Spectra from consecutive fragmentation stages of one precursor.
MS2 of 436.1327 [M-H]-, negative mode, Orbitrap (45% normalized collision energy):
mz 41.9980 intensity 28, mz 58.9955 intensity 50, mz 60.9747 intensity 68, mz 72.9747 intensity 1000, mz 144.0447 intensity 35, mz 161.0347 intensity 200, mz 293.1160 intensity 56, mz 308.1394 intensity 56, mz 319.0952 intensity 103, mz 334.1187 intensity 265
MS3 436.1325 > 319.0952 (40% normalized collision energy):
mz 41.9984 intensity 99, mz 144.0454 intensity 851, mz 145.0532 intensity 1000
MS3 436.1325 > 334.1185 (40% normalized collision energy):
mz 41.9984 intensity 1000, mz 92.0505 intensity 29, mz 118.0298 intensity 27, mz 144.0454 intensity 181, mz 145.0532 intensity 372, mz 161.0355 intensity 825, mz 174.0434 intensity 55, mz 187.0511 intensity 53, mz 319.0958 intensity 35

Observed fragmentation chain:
C23H22N3O4S- -(C4H6OS)-> C19H16N3O3-
FORMULA	C23H23N3O4S
NAME	N-(4-{[2-(5-METHOXY-1H-INDOL-3-YL)ETHYL]CARBAMOYL}PHENYL)-5,6-DIHYDRO-1,4-OXATHIINE-2-CARBOXAMIDE
SMILES	C1COC(C(=O)Nc2ccc(C(=O)NCCc3c[nH]c4ccc(OC)cc34)cc2)=CS1
